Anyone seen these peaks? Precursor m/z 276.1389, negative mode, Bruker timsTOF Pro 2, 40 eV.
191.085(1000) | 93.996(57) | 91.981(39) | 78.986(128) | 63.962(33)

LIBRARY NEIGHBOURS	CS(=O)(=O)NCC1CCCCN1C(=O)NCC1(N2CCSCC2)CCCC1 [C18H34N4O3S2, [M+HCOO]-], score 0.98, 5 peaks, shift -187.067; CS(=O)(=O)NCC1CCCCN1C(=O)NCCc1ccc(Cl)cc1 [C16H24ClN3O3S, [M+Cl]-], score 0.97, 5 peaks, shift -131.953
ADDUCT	[M-H]-
NEUTRAL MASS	277.1460
CANDIDATE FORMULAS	C9H17F2N7O (-0.3 ppm), C11H23N3O3S (+0.6 ppm), C16H20FNO2 (-5.9 ppm); 13 CHNOPSFCl formulas within 10 ppm
FORMULA	C11H23N3O3S
PRECURSOR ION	C11H22N3O3S-
FRAGMENTS	191.085 C7H15N2O2S-; 93.996 CH4NO2S-; 78.986 CH3O2S-
RDBE	2
SMILES	CCCNC(=O)N1CCCCC1CNS(C)(=O)=O
